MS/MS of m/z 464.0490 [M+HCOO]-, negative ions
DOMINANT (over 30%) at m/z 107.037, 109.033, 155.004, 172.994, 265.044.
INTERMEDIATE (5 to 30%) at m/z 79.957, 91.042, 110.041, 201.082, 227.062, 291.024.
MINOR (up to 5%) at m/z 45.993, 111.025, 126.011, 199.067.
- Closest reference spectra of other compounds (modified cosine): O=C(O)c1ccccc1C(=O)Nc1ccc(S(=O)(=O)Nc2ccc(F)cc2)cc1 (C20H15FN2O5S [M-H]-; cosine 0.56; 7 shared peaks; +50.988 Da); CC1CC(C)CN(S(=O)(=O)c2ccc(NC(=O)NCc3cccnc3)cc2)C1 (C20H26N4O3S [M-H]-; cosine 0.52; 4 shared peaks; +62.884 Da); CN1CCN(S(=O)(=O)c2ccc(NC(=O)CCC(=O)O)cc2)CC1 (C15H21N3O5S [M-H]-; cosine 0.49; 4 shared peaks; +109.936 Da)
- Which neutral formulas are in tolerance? C19H15ClFN3O3S (+0.3 ppm), C17H11F2N5O4S (+1.9 ppm), C11H19ClN3O10P (+2.7 ppm); 132 CHNOPSFCl formulas within 5 ppm
- Write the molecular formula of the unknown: C19H15ClFN3O3S
- Annotated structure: O=C(Nc1ccc(Cl)cc1)Nc1ccc(S(=O)(=O)Nc2ccc(F)cc2)cc1
- Which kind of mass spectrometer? Orbitrap ID-X
- Energy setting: NCE 60
